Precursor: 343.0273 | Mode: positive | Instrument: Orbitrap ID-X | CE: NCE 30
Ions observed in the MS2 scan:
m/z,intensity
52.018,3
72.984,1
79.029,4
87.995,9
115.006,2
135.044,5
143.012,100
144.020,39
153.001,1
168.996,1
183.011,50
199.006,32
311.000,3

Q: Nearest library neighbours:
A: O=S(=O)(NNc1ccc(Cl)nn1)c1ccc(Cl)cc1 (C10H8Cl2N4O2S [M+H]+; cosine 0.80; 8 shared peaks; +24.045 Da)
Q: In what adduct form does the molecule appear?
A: [M+H]+
Q: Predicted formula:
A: C12H11ClN4O4S
Q: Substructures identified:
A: ester, methoxy, sulfonamide, benzene ring, aryl chloride
Q: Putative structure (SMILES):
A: COC(=O)c1ccccc1S(=O)(=O)NNc1ccc(Cl)nn1
